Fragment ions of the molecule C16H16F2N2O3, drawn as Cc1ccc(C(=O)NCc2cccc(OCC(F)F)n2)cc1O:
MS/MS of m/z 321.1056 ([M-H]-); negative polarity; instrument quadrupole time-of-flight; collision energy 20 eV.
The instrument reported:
BIG PEAKS (above 30% of base peak)	257.093 301.100 321.106
MID-SIZE PEAKS (5-30%)	281.094
SMALL PEAKS (below 5%)	149.036
